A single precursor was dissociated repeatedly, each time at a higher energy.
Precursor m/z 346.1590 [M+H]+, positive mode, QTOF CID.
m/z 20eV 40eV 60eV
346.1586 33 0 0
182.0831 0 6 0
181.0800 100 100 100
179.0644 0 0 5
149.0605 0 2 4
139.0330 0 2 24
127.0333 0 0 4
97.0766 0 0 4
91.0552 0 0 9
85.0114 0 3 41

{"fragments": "181.0800 C9H13N2S+, 139.0330 C6H7N2S+", "formula": "C18H23N3O2S", "smiles": "COc1cc(C(=O)NCCc2csc(N3CCCC3)n2)ccc1C"}
